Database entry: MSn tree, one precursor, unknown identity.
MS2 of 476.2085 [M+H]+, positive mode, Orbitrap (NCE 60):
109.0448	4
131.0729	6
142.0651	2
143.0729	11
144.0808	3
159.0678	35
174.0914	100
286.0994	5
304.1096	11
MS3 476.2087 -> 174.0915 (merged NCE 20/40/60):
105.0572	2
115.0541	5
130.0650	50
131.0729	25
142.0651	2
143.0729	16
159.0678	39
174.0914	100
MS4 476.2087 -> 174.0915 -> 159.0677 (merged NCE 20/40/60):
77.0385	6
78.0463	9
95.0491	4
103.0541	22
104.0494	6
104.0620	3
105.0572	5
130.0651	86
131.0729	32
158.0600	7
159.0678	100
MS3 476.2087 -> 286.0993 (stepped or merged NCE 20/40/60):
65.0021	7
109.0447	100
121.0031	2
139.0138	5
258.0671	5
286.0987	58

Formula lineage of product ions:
C26H27FN5O3+ -(C15H15FN4O2)-> C11H12NO+ -(CH3)-> C10H9NO+
C26H27FN5O3+ -(C11H14N2O)-> C15H13FN3O2+
Which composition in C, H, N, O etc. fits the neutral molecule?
C26H26FN5O3
Molecular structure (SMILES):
COc1ccc2[nH]cc(CCNC(=O)c3cc4n(n3)CCCN(Cc3ccc(F)cc3)C4=O)c2c1
